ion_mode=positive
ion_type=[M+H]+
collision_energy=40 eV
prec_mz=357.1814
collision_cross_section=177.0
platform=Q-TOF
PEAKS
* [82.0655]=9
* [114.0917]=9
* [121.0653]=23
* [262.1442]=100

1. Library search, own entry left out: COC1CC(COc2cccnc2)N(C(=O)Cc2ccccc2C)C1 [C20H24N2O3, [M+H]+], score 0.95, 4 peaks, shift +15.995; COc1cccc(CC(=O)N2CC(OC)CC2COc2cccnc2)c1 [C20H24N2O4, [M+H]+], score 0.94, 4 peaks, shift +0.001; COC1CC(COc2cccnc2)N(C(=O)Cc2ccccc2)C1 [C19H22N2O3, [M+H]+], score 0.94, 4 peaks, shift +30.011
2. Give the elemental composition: C20H24N2O4
3. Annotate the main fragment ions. 262.1442 C15H20NO3+, 121.0653 C8H9O+, 114.0917 C6H12NO+
4. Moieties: amide; methoxy; benzene ring; pyridine; pyrrolidine
5. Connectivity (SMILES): c1(CC(=O)N2CC(OC)CC2COc2cccnc2)ccc(OC)cc1
